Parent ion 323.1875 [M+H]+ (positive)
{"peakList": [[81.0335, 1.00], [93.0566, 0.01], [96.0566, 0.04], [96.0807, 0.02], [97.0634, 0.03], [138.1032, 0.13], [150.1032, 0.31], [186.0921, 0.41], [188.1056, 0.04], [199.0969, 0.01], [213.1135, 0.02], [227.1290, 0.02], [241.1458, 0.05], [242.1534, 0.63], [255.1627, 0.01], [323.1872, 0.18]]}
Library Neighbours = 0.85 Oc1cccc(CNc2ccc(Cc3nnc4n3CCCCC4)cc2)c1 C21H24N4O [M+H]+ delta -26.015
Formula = C19H22N4O
Fragments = 186.0921 C12H12NO+; 150.1032 C8H12N3+; 81.0335 C5H5O+
Groups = aniline nitrogen, benzene ring, furan
Smiles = c1coc(CNc2ccc(Cc3nnc4n3CCCCC4)cc2)c1
Instrument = Bruker timsTOF Pro 2
Collision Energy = 40 eV
Ccs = 185.7
